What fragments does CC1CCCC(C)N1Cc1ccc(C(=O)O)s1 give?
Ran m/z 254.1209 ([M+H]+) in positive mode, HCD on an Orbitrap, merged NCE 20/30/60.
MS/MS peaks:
44.9793:3,
53.0384:5 = C4H5+,
85.0104:8 = C4H5S+,
97.0104:22 = C5H5S+,
112.1119:15 = C7H14N+,
113.0054:40 = C5H5OS+,
141.0003:100 = C6H5O2S+,
254.1212:23 = C13H20NO2S+
